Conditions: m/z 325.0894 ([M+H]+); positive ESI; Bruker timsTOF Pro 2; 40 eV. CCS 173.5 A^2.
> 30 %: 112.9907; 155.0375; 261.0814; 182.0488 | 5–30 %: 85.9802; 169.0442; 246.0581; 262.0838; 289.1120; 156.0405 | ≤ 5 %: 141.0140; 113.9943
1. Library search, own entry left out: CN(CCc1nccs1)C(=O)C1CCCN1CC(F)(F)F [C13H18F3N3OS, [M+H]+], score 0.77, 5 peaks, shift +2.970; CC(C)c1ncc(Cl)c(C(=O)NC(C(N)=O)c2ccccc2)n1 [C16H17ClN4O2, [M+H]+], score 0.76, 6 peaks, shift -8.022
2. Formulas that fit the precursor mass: C9H20ClF2N2O4P (+1.2 ppm), C14H17ClN4OS (+3.0 ppm), C16H18Cl2N2O (+7.7 ppm); 78 CHNOPSFCl formulas within 10 ppm
3. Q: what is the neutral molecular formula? C14H17ClN4OS
4. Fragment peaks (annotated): 289.1120 C14H17N4OS+; 261.0814 C12H13N4OS+; 182.0488 C8H9ClN3+; 155.0375 C7H8ClN2+; 112.9907 C4H2ClN2+
5. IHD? 8
6. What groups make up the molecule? amide; thiazole; pyrimidine; aryl chloride
7. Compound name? 5-chloro-N-ethyl-N-(4-methyl-1,3-thiazol-2-yl)-2-(propan-2-yl)pyrimidine-4-carboxamide
8. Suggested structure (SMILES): CCN(C(=O)c1nc(C(C)C)ncc1Cl)c1nc(C)cs1
